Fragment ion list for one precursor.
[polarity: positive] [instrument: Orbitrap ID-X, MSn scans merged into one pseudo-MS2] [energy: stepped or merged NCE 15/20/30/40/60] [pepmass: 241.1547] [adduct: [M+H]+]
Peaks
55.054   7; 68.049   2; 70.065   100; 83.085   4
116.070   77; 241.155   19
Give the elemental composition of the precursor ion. C12H21N2O3+. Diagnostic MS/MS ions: 70.065 = pyrrolinium (proline/pyrrolidine immonium). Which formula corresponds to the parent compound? C12H20N2O3. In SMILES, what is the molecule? O=C(O)C1CCCN1C(=O)NC1CCCCC1.
